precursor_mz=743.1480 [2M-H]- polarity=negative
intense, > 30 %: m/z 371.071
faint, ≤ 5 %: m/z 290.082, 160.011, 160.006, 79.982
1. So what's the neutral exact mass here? 372.0780
2. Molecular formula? C18H16N2O5S
3. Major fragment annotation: 371.071 C18H15N2O5S-; 160.006 C5H6NO3S-
4. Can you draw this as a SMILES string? Cc1oc(C(=O)Nc2ccc(Oc3ccccc3)cc2)cc1S(N)(=O)=O
5. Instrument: Bruker timsTOF Pro 2
6. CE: 40 eV
7. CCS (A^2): 274.5
